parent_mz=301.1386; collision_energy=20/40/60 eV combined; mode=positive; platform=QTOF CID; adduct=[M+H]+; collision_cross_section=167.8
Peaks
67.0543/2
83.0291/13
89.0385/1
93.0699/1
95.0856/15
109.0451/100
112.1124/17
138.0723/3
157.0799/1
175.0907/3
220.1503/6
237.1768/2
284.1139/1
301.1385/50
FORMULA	C14H21FN2O2S
SMILES	NCC1CCCCC1NS(=O)(=O)Cc1cccc(F)c1
